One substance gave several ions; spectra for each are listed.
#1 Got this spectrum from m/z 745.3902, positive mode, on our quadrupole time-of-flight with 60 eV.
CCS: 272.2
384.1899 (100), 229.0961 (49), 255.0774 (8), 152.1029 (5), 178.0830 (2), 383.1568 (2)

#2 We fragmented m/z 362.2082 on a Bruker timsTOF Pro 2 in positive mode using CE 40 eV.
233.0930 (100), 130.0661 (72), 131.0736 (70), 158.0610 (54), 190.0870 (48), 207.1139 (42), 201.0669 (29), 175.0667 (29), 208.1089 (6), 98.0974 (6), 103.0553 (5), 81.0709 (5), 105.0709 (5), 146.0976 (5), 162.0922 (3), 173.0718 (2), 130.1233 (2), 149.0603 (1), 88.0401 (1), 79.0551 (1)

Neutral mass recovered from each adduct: 361.2005 from 745.3902 as [2M+Na]+; 361.2009 from 362.2082 as [M+H]+.
FORMULA: C19H27N3O4
FRAGMENTS: from the [M+H]+ precursor, 233.0930 C12H13N2O3+; 190.0870 C11H12NO2+; 158.0610 C10H8NO+; 131.0736 C9H9N+; 130.0661 C9H8N+
SMILES: c1(C2CC2)nc(CNC(=O)NC2CCCCC2OC)ccc1C(=O)OC
